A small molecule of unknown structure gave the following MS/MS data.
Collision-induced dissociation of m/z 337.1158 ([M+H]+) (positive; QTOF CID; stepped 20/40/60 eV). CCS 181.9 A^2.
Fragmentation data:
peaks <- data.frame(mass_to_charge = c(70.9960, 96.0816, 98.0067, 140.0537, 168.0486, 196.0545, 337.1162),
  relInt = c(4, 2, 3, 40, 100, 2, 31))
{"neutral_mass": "336.1079", "precursor_ion": "C15H21N4OS2+", "fragments": "168.0486 C8H10NOS+, 140.0537 C7H10NS+, 98.0067 C4H4NS+", "formula": "C15H20N4OS2", "rdbe": "8", "groups": "amide, piperazine, thiazole", "smiles": "Cc1nc(C(C)C)sc1C(=O)N1CCN(c2nccs2)CC1"}
